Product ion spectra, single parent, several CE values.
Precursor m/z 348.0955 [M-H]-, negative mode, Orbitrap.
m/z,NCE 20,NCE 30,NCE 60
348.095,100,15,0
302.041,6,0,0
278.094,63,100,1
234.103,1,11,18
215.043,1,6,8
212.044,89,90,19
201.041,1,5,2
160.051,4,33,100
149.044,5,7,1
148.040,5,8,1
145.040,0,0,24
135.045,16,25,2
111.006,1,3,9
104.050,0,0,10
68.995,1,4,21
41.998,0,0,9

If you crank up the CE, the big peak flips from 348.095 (C17H13F3N3O2-) to 160.051 (C8H6N3O-).
Question: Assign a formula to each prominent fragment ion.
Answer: 278.094 C16H12N3O2-; 234.103 C15H12N3-; 212.044 C9H5F3N3-; 160.051 C8H6N3O-; 145.040 C8H5N2O-; 68.995 CF3-
Question: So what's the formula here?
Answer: C17H14F3N3O2
Question: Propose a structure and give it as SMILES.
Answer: OC1(C(F)(F)F)CC(c2ccncc2)=NN1C(=O)c1cccc(C)c1
